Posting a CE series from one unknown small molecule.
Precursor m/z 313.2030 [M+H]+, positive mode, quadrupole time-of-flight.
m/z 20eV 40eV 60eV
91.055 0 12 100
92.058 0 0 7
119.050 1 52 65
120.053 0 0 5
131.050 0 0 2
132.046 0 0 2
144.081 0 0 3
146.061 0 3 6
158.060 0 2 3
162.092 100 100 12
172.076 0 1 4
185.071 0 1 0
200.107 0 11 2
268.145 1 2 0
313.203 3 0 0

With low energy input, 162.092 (C10H12NO+) is the prominent product ion; with high energy input, 91.055 (C7H7+) is.
Which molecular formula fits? C18H24N4O. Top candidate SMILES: CN(C)Cc1ccccc1C(=O)N1CCCC(n2cccn2)C1. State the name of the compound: dimethyl({2-[3-(1H-pyrazol-1-yl)piperidine-1-carbonyl]phenyl}methyl)amine.
